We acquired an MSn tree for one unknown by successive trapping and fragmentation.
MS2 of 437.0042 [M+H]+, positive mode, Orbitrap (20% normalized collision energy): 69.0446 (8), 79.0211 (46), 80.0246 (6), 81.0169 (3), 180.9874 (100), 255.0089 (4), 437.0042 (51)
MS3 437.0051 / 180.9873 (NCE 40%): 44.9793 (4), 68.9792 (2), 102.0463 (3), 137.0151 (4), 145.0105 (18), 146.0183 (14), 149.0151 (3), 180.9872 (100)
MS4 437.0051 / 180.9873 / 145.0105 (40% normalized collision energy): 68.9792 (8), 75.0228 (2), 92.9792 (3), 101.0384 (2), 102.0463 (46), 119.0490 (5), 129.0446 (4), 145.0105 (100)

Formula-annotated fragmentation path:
C20H16Cl3N2OS+, minus C11H10Cl2N2O gives C9H6ClS+, minus ClH gives C9H5S+
Determine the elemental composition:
C20H15Cl3N2OS
Assigned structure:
Clc1ccc(C(Cn2ccnc2)OCc2csc3c(Cl)cccc23)c(Cl)c1
Which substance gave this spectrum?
Sertaconazole
